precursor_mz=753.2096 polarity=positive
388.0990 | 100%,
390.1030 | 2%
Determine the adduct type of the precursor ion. [2M+Na]+. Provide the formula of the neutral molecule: C16H14F3N5O2. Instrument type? Bruker timsTOF Pro 2. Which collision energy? stepped 20/40/60 eV. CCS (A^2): 246.1.
